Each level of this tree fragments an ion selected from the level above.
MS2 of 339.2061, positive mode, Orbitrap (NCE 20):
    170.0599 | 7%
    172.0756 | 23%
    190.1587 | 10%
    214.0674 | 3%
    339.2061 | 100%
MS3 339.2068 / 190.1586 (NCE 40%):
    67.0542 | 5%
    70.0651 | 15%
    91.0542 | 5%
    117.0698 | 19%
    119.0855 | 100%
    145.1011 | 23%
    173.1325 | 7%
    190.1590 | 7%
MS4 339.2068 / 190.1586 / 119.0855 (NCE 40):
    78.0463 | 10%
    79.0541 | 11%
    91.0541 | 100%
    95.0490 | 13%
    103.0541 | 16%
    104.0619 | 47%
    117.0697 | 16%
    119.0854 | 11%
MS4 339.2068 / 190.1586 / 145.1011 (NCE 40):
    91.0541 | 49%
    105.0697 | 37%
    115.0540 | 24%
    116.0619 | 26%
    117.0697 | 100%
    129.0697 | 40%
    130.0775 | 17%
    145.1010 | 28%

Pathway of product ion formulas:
C21H27N2O2+, minus C8H7NO2 gives C13H20N+, minus C4H9N gives C9H11+
C21H27N2O2+, minus C8H7NO2 gives C13H20N+, minus C2H7N gives C11H13+
Question: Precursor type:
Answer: [M+H]+
Question: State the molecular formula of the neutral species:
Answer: C21H26N2O2
Question: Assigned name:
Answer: 5-{3-[3-(4-ethylphenyl)piperidin-1-yl]-3-oxopropyl}-1,2-dihydropyridin-2-one
Question: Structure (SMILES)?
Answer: CCc1ccc(C2CCCN(C(=O)CCc3ccc(=O)[nH]c3)C2)cc1
